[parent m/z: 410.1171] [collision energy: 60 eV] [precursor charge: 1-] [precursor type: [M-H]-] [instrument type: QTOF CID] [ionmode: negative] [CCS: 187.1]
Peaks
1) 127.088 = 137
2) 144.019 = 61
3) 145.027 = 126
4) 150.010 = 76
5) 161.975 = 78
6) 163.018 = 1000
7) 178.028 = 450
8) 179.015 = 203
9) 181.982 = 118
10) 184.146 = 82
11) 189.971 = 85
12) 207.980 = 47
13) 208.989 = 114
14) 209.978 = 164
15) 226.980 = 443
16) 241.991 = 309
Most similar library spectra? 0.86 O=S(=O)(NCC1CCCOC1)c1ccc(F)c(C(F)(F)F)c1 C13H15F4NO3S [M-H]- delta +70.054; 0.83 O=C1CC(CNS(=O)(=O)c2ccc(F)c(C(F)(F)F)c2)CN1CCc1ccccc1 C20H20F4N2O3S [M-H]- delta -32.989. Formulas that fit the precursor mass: C16H21F4N3O3S (+1.0 ppm), C12H23FN7O4PS (-2.5 ppm), C17H14F5N7 (+3.1 ppm), C18H20ClF2N5O2 (-7.3 ppm); 182 CHNOPSFCl formulas within 10 ppm. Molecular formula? C16H21F4N3O3S. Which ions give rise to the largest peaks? 241.991 C7H4F4NO2S-, 226.980 C7H3F4O2S-, 208.989 C7H4F3O2S-, 184.146 C9H18N3O-, 145.027 C7H4F3-, 127.088 C6H11N2O-. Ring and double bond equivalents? 6. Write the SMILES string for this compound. C(CCNS(=O)(=O)c1ccc(F)c(C(F)(F)F)c1)N1CCCC(C(N)=O)C1. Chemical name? 1-{3-[4-fluoro-3-(trifluoromethyl)benzenesulfonamido]propyl}piperidine-3-carboxamide.
